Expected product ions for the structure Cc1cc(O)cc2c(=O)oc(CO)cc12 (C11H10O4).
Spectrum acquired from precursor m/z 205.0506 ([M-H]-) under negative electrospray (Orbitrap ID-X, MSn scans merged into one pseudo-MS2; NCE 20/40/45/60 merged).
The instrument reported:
**+++ (over 30%)** 205.0500 [C11H9O4-]
**++ (5 to 30%)** 41.0031; 105.0344; 123.0451; 130.0423 [C9H6O-]; 131.0501 [C9H7O-]; 159.0450 [C10H7O2-]; 175.0399 [C10H7O3-]
**+ (up to 5%)** 147.0451 [C9H7O2-]; 149.0242; 162.0321 [C9H6O3-]; 174.0320 [C10H6O3-]; 187.0396 [C11H7O3-]; 188.0475 [C11H8O3-]
